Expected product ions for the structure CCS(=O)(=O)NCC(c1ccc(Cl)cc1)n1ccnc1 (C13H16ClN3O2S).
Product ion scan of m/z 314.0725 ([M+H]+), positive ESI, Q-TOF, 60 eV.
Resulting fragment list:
- big peaks, >30%: 117.0578 [C8H7N+],118.0654 [C8H8N+],119.0734 [C8H9N+]
- mid-size peaks, 5-30%: 69.0456 [C3H5N2+],89.0394 [C7H5+],90.0470 [C7H6+],91.0547 [C7H7+],104.0497,125.0156 [C7H6Cl+],132.0813,153.0340,154.0417 [C8H9ClN+]
CCS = 171.2
